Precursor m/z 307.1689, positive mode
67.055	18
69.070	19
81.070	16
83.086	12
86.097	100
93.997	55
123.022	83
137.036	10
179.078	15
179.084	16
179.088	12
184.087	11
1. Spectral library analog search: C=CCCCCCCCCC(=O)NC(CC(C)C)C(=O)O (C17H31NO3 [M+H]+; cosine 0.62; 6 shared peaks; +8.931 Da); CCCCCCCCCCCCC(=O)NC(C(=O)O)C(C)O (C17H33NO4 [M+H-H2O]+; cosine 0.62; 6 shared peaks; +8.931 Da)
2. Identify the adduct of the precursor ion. [M+H]+
3. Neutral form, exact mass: 306.1613
4. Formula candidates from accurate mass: C13H26N2O4S (+1.0 ppm), C8H21F3N6O3 (-3.6 ppm), C13H23FN2O5 (+8.2 ppm); 25 CHNOPSFCl formulas within 10 ppm
5. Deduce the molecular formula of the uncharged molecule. C13H26N2O4S
6. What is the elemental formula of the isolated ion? C13H27N2O4S+
7. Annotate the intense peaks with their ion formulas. 179.084 C6H15N2O2S+, 123.022 C2H7N2O2S+, 93.997 CH4NO2S+, 86.097 C5H12N+, 83.086 C6H11+, 81.070 C6H9+, 69.070 C5H9+, 67.055 C5H7+
8. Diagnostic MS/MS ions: 86.097 = leucine/isoleucine immonium
9. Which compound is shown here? (2S,3S)-2-{[cyclohexyl(methyl)sulfamoyl]amino}-3-methylpentanoic acid
10. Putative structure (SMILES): CCC(C)C(NS(=O)(=O)N(C)C1CCCCC1)C(=O)O
11. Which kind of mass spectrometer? Bruker timsTOF Pro 2
12. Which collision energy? 40 eV
13. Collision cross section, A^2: 169.1
